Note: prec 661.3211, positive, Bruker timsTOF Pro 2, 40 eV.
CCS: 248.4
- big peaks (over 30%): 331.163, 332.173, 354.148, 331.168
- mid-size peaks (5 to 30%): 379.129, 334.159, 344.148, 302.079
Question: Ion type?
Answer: [2M+H]+
Question: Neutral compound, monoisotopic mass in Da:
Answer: 330.1580
Question: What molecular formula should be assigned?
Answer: C18H22N2O4
